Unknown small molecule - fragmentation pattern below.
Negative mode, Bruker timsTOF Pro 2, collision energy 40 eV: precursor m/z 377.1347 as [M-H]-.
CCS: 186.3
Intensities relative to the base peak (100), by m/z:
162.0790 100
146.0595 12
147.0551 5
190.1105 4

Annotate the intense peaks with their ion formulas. 162.0790 C7H8N5-; 146.0595 C9H8NO-
Anyone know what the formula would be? C17H17F3N6O
Key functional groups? amide; benzene ring; imidazole; pyrimidine; trifluoromethyl
Structure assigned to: 2-[6-(dimethylamino)-9H-purin-9-yl]-N-[2-(trifluoromethyl)phenyl]propanamide
Top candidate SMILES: CC(C(=O)Nc1ccccc1C(F)(F)F)n1cnc2c(N(C)C)ncnc21
